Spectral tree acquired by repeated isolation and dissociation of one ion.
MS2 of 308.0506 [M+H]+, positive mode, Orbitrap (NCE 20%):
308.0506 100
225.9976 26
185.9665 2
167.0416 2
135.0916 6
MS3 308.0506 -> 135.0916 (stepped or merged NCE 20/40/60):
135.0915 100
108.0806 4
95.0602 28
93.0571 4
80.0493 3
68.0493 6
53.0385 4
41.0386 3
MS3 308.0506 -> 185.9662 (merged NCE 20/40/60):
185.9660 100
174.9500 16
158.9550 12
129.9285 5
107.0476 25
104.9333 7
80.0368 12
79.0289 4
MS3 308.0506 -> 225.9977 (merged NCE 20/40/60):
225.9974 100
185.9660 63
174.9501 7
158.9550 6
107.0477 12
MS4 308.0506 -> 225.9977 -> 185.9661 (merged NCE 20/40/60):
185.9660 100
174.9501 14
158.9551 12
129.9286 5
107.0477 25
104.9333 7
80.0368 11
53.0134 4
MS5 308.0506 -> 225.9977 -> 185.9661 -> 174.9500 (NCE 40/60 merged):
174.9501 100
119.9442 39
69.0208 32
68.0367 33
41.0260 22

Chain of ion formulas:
C12H15BrN5+ -(C4H4BrN3)-> C8H11N2+
C12H15BrN5+ -(C7H10N2)-> C5H5BrN3+
C12H15BrN5+ -(C4H6N2)-> C8H9BrN3+ -(C3H4)-> C5H5BrN3+
FORMULA	C12H14BrN5
SMILES	c1nc(N2CC(Cn3cc(C)cn3)C2)ncc1Br
